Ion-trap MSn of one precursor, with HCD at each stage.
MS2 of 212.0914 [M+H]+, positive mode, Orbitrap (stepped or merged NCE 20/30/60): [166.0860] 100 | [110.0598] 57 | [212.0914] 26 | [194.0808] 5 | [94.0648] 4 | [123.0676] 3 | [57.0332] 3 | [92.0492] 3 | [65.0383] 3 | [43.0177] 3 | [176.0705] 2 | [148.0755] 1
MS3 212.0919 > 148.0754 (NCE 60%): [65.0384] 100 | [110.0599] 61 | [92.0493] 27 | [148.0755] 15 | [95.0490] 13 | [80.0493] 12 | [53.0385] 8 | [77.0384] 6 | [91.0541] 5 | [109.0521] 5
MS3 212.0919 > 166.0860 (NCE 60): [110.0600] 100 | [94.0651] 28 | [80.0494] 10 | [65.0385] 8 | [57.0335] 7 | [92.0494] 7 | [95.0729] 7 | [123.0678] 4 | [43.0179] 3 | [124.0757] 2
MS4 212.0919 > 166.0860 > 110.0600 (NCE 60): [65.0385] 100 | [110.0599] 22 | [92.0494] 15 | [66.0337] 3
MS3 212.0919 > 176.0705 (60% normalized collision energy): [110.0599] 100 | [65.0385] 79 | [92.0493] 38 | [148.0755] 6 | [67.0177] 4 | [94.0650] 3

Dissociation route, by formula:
C10H14NO4+ -(CH4O3)-> C9H10NO+
C10H14NO4+ -(CH2O2)-> C9H12NO2+ -(C3H4O)-> C6H8NO+
C10H14NO4+ -(H4O2)-> C10H10NO2+
FORMULA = C10H13NO4
SMILES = Cc1cccc(=O)n1CC(C)(O)C(=O)O
